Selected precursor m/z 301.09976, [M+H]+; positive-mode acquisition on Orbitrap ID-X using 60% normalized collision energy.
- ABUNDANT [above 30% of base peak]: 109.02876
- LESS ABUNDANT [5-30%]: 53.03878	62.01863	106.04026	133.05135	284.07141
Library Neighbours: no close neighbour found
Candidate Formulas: C16H16N2O2S (-2.5 ppm), C8H15ClF2N6O2 (+3.9 ppm), C10H21ClN2O4S (+4.8 ppm); 25 CHNOPSFCl formulas within 5 ppm
Formula: C16H16N2O2S
Precursor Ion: C16H17N2O2S+
Fragments: 284.07141 C16H14NO2S+, 53.03878 C4H5+
Rdbe: 10
Smiles: N#Cc1c(NC(=O)c2ccc(C)o2)sc2c1CCC(C)C2
